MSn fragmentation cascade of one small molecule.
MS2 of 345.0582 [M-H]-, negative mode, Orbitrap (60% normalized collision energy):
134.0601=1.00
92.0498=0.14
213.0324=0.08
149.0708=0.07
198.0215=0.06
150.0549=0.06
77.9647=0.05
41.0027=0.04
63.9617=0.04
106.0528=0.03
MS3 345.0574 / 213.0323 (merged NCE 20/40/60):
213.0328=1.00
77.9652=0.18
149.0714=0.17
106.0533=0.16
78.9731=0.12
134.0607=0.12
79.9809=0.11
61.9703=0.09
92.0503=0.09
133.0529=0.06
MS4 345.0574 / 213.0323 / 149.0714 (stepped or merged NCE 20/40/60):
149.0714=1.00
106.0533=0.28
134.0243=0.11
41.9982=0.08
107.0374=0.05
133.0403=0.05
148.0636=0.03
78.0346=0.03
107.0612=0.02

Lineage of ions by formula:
C13H17N2O5S2-, minus C5H8O2S gives C8H9N2O3S-
{"formula": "C13H18N2O5S2", "smiles": "c1(NC(C)=O)ccc(S(=O)(=O)NC(CCSC)C(=O)O)cc1"}
